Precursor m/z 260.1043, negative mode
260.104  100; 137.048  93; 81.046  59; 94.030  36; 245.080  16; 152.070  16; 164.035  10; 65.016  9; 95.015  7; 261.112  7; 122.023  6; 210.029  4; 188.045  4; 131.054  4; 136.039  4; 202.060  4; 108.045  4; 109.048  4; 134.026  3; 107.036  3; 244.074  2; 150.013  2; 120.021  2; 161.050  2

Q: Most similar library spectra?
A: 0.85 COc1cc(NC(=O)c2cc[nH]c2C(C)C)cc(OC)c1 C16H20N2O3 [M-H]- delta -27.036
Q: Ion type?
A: [M-H]-
Q: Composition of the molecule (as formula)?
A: C13H15N3O3
Q: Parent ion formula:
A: C13H14N3O3-
Q: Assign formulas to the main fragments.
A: 245.080 C12H11N3O3-, 164.035 C8H6NO3-, 137.048 C7H7NO2-, 136.039 C7H6NO2-, 108.045 C6H6NO-, 94.030 C5H4NO-, 81.046 C4H5N2-, 65.016 C3HN2-
Q: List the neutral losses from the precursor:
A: CH3 (a methyl radical) to 245.080
Q: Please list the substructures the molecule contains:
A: amide, methoxy, benzene ring, pyrazole
Q: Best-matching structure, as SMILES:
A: COc1cc(NC(=O)c2cnn(C)c2)cc(OC)c1
Q: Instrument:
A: Bruker timsTOF Pro 2
Q: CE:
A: stepped 20/40/60 eV
Q: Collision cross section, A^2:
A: 167.3
